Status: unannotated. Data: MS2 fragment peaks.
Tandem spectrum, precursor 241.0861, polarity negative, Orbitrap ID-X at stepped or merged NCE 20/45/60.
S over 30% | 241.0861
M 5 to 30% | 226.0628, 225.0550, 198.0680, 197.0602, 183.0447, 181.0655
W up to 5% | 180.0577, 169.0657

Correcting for [M-H]-, the parent compound comes out at 241.0861 + 1.0073 = 242.0934 Da.
10 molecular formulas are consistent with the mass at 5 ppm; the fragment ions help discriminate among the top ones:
C15H14O3 -3.8 ppm, 100%
C6H16FN4O3P -4.2 ppm, 100%
C7H16ClFN4O2 -5.0 ppm, 100%
Parsimony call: C15H14O3 (-3.8 ppm, RDBE 9) beats C6H16FN4O3P, which covers the fragments equally but needs more heteroatom kinds.
Sub-formulas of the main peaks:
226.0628 C14H10O3-, loss of a methyl radical (CH3)
225.0550 C14H9O3-, loss of CH4
198.0680 C13H10O2-, loss of C2H3O
197.0602 C13H9O2-, loss of C2H4O
181.0655 C13H9O-, loss of C2H4O2
Anyone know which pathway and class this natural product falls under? Shikimates and Phenylpropanoids / Stilbenoids
Taken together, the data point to Thunalbene (C15H14O3; COc1cc(O)cc(C=Cc2cccc(O)c2)c1).
